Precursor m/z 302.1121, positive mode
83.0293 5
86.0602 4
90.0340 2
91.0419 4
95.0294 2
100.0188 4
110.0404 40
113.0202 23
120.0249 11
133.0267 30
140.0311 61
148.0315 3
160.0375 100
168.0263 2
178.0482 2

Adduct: [M+H]+. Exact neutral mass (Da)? 301.1038. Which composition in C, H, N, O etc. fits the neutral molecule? C13H14F3N3O2. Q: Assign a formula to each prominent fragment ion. 160.0375 C7H5F3N+; 140.0311 C7H4F2N+; 110.0404 C6H5FN+. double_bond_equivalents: 7. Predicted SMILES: CC1(C(N)=O)CN(C(=O)Cc2cccc(C(F)(F)F)n2)C1. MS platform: Bruker timsTOF Pro 2. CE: 60 eV. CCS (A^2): 164.5.
